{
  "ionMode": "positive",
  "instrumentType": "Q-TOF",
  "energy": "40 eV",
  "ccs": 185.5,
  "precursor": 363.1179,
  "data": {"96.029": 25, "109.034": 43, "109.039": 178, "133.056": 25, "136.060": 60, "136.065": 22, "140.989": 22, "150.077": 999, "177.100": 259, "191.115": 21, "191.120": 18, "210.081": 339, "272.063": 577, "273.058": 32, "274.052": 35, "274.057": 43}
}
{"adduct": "[M+Na]+", "formula": "C16H24N2O2S2", "smiles": "CC1CN(C(=O)NCCS(=O)Cc2ccccc2)CC(C)S1"}
